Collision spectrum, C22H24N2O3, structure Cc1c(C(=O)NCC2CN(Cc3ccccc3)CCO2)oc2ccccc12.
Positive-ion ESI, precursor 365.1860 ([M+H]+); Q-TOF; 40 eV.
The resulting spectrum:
mz,intensity,formula
91.055,100,C7H7+
98.061,13,C5H8NO+
143.082,5,C6H11N2O2+
159.045,25,C10H7O2+
190.123,5,C12H16NO+
Collision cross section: 195.1
